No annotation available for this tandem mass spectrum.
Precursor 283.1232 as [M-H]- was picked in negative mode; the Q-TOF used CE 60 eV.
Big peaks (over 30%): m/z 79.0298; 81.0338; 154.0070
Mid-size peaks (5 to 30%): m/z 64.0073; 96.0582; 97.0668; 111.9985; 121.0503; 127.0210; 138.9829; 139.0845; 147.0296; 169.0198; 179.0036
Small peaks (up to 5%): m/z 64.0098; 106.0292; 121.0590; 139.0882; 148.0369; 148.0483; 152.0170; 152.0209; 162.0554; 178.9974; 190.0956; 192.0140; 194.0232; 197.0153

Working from [M-H]-: M = 283.1232 + 1.0073 = 284.1305 Da.
10 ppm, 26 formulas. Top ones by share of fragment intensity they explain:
C12H20N4O2S -0.8 ppm, 92%
C9H18F2N4O4 +3.0 ppm, 80%
C9H21FN4O3S -4.8 ppm, 80%
On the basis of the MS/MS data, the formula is C12H20N4O2S (-0.8 ppm; 5 rings and double bonds).
Explaining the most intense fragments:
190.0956 C10H12N3O-, loss of C2H7NOS
154.0070 C5H4N3OS-, loss of C7H15NO
147.0296 C6H3N4O-, loss of C6H16OS
121.0503 C5H5N4-, loss of C7H14O2S
81.0338 C5H5O-, loss of C7H14N4OS
This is 5-(3,3-dimethylbutanamido)-1-methyl-3-(methylsulfanyl)-1H-pyrazole-4-carboxamide (C12H20N4O2S): CSc1nn(C)c(NC(=O)CC(C)(C)C)c1C(N)=O
